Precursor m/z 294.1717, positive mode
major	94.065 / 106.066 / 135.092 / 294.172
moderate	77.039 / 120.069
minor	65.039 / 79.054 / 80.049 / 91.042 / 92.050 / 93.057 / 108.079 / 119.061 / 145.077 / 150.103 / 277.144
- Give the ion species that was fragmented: [M+H]+
- Possible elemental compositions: C17H19N5 (+1.3 ppm), C14H20FN5O (-2.6 ppm), C9H23N7O2S (+3.5 ppm), C13H27NO4S (-5.6 ppm), C14H25F2NOS (+6.6 ppm); 15 CHNOPSFCl formulas within 10 ppm
- Identify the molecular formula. C17H19N5
- Which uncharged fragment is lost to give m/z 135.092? C9H9N3
- Substructure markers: 77.039 = phenyl
- Propose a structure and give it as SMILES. Cc1ccc2ncnc(NCc3cccc(N(C)C)n3)c2c1
- Which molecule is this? N-{[6-(dimethylamino)pyridin-2-yl]methyl}-6-methylquinazolin-4-amine
- Which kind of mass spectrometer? Bruker timsTOF Pro 2
- Which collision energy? 20/40/60 eV combined
- CCS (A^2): 169.7
